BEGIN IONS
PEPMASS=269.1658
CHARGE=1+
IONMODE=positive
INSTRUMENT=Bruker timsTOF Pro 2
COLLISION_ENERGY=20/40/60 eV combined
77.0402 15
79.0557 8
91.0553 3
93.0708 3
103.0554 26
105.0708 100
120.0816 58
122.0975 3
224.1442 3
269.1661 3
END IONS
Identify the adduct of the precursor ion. [M+H]+. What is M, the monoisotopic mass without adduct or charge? 268.1576. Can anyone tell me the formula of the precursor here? C17H21N2O+. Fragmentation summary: 120.0816 C8H10N+; 105.0708 C8H9+; 103.0554 C8H7+. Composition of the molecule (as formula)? C17H20N2O. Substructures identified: amide, primary amine, benzene ring. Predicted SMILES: Cc1ccc(CNC(=O)C(N)Cc2ccccc2)cc1.
